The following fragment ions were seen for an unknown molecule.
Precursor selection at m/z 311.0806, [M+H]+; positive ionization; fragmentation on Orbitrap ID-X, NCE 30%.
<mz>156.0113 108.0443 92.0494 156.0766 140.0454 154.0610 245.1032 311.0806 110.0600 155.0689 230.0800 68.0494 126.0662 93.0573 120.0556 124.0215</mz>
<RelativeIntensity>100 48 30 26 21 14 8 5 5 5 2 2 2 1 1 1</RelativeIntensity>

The [M+H]+ assignment implies a neutral mass of 311.0806 - 1.0073 = 310.0733 Da.
Candidate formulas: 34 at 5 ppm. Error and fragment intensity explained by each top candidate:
C12H14N4O4S -0.8 ppm, 100%
C10H8F2N8O2 -1.6 ppm, 96%
C9H15FN4O5S -4.5 ppm, 100%
Equal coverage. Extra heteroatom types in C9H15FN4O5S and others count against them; C12H14N4O4S stands (-0.8 ppm, RDBE 8).
Interpreting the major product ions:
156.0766 C6H10N3O2+, loss of C6H5NO2S
156.0113 C6H6NO2S+, loss of C6H9N3O2
155.0689 C6H9N3O2+, loss of C6H6NO2S
154.0610 C6H8N3O2+, loss of C6H7NO2S
140.0454 C5H6N3O2+, loss of C7H9NO2S
92.0494 C6H6N+, loss of C6H9N3O4S
Substructure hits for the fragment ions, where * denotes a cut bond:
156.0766 *Nc1ncnc(OC)c1OC
156.0113 *S(=O)(=O)c1ccc(N)cc1
155.0689 *Nc1ncnc(OC)c1OC
154.0610 *Nc1ncnc(OC)c1OC
Conclusion: Sulfadoxine, C12H14N4O4S, O=S(=O)(Nc1ncnc(OC)c1OC)c1ccc(N)cc1.
Any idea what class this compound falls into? Benzenesulfonamides
